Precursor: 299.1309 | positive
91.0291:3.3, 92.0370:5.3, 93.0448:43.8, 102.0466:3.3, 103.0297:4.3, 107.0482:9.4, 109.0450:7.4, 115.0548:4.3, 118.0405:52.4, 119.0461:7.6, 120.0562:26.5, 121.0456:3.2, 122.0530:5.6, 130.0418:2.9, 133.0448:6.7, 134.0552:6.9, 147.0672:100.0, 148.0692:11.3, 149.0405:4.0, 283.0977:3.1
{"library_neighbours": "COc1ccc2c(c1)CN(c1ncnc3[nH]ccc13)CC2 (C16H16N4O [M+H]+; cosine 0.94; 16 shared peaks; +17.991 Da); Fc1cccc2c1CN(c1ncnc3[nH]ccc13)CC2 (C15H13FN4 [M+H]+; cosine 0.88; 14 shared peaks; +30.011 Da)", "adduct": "[M+H]+", "neutral_mass": "298.1230", "candidate_formulas": "C16H15FN4O (+2.1 ppm), C16H23FS2 (+3.7 ppm), C11H21F2N2O3P (-7.3 ppm), C12H21ClF2N2O2 (-7.8 ppm); 32 CHNOPSFCl formulas within 10 ppm", "formula": "C16H15FN4O", "precursor_ion": "C16H16FN4O+", "fragments": "133.0448 C9H6F+; 122.0530 C8H7F+; 118.0405 C6H4N3+; 109.0450 C7H6F+; 107.0482 C7H7O+", "diagnostic_ions": "109.0450 = fluorobenzyl, 107.0482 = hydroxybenzyl", "smiles": "COc1cc2c(cc1F)CN(c1ncnc3[nH]ccc13)CC2", "name": "7-fluoro-6-methoxy-2-{7H-pyrrolo[2,3-d]pyrimidin-4-yl}-1,2,3,4-tetrahydroisoquinoline", "instrument": "Bruker timsTOF Pro 2", "collision_energy": "60 eV", "ccs": "171.1"}
